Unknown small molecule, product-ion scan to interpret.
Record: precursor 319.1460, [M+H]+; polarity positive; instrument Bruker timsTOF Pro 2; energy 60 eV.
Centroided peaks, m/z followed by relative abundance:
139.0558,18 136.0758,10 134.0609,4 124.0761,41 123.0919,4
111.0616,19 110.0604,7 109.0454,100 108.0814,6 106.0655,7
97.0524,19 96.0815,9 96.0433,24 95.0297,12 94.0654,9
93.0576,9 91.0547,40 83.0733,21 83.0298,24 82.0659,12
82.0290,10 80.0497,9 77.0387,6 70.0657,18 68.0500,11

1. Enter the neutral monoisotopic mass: 318.1380
2. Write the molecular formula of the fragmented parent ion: C17H20FN2O3+
3. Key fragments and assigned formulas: 124.0761 C7H10NO+, 109.0454 C7H6F+, 96.0433 C5H6NO+, 91.0547 C7H7+, 83.0298 C5H4F+
4. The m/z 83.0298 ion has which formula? C5H4F+
5. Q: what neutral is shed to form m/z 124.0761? C10H10FNO2
6. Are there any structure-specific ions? 109.0454 = fluorobenzyl, 70.0657 = pyrrolinium (proline/pyrrolidine immonium)
7. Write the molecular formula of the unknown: C17H19FN2O3
8. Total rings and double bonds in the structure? 9
9. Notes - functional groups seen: amide, benzene ring, pyrrolidine, aryl fluoride
10. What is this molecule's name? 2-(2-fluoro-5-methylphenoxy)-1-[2-(3-methyl-1,2-oxazol-5-yl)pyrrolidin-1-yl]ethan-1-one
11. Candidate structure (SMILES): Cc1ccc(F)c(OCC(=O)N2CCCC2c2cc(C)no2)c1
